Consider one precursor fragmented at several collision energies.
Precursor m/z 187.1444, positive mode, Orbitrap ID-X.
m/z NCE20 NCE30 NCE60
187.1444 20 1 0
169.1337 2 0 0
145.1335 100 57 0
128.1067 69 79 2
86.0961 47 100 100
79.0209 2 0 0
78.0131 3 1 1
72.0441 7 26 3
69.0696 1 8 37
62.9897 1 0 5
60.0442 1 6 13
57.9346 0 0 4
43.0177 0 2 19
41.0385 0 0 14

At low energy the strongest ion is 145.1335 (C7H17N2O+), but at high energy 86.0961 (C5H12N+) outgrows it.
Question: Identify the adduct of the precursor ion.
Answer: [M+H]+
Question: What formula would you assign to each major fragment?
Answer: 145.1335 C7H17N2O+, 128.1067 C7H14NO+, 86.0961 C5H12N+, 72.0441 C3H6NO+, 69.0696 C5H9+, 60.0442 C2H6NO+, 43.0177 C2H3O+, 41.0385 C3H5+
Question: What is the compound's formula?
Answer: C9H18N2O2
Question: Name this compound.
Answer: N-(5-acetamidopentyl)acetamide
Question: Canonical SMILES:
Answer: CC(=O)NCCCCCNC(C)=O
